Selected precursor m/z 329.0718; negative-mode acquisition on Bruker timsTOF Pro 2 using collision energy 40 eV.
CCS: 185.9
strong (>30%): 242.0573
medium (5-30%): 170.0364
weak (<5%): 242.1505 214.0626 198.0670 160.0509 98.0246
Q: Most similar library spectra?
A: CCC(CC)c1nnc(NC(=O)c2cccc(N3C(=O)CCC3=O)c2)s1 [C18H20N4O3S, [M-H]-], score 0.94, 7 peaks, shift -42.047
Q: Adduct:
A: [M-H]-
Q: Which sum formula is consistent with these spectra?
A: C15H14N4O3S
Q: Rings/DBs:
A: 11
Q: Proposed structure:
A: CCc1nnc(NC(=O)c2cccc(N3C(=O)CCC3=O)c2)s1
